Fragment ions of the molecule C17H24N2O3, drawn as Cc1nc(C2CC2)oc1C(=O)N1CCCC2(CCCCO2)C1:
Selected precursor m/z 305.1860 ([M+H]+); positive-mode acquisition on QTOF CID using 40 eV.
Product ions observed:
Product m/z, INTENSITY, annotation
69.0335, 3, C4H5O+
84.0445, 7, C4H6NO+
93.0697, 3, C7H9+
94.0654, 45, C6H8N+
96.0810, 4, C6H10N+
110.0971, 3, C7H12N+
111.0810, 2, C7H11O+
122.0606, 100, C7H8NO+
124.0756, 3, C7H10NO+
125.0968, 2, C8H13O+
137.0965, 2, C9H13O+
138.1283, 4, C9H16N+
150.0557, 66, C8H8NO2+
154.1231, 8, C9H16NO+
156.1390, 15, C9H18NO+
203.1182, 3, C12H15N2O+
277.1915, 2, C16H25N2O2+
305.1865, 45, C17H25N2O3+
CCS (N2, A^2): 173.8
